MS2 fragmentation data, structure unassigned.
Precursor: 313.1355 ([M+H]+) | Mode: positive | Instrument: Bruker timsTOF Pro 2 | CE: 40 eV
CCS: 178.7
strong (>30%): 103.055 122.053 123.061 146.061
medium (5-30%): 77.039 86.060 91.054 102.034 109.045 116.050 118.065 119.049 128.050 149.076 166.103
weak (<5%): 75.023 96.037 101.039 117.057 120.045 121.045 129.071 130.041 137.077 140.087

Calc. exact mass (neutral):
312.1274
Determine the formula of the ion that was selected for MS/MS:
C18H18FN2O2+
For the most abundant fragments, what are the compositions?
166.103 C10H13FN+; 128.050 C9H6N+; 123.061 C8H8F+; 122.053 C8H7F+; 118.065 C8H8N+; 103.055 C8H7+; 102.034 C7H4N+; 86.060 C4H8NO+
Fragment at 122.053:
C8H7F+
Which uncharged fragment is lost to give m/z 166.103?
C8H5NO2
Elemental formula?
C18H17FN2O2
Output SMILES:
CC(Oc1ccc(C#N)cc1)C(=O)NCCc1cccc(F)c1
